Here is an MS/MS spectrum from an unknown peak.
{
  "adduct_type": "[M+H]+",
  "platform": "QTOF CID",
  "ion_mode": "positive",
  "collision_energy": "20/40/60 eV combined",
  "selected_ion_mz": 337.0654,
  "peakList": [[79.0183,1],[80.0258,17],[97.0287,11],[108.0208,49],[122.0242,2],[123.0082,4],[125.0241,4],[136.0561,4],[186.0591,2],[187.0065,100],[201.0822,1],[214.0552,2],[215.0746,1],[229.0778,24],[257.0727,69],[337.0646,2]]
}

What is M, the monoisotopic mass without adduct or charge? 336.0580
Parent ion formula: C15H14FN2O4S+
Note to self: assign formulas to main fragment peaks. 257.0727 C14H10FN2O2+; 229.0778 C13H10FN2O+; 80.0258 C5H4O+
m/z 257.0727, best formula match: C14H10FN2O2+
Loss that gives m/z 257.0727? CH4O2S
What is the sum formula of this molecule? C15H13FN2O4S
Calculate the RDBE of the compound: 10
Predicted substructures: benzene ring, furan, aryl fluoride
Which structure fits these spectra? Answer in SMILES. Cc1ccc(-c2noc(-c3ccc(CS(C)(=O)=O)o3)n2)cc1F
Library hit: 3-(3-fluoro-4-methylphenyl)-5-[5-(methanesulfonylmethyl)furan-2-yl]-1,2,4-oxadiazole
